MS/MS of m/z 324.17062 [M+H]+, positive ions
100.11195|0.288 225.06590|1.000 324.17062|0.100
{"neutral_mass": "323.1634", "formula": "C19H21N3O2", "fragments": "225.06590 C13H9N2O2+, 100.11195 C6H14N+", "smiles": "O=C(Nc1ccccc1C(=O)N1CCCCCC1)c1ccncc1", "instrument": "Orbitrap ID-X", "collision_energy": "NCE 20"}
